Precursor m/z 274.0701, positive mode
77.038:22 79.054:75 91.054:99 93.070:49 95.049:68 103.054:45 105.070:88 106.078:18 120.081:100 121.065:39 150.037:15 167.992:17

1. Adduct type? [M+H]+
2. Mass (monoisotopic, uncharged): 273.0624
3. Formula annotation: C15H12FNOS
4. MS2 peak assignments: 167.992 C7H3FNOS+; 106.078 C8H10+; 105.070 C8H9+; 103.054 C8H7+; 93.070 C7H9+; 91.054 C7H7+; 77.038 C6H5+
5. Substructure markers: 77.038 = phenyl
6. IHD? 10
7. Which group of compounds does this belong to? Organoheterocyclic compounds > Benzothiazoles
8. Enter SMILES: Cc1ccc(C)c(-n2sc3cc(F)ccc3c2=O)c1
9. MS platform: Orbitrap ID-X
10. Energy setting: NCE 60
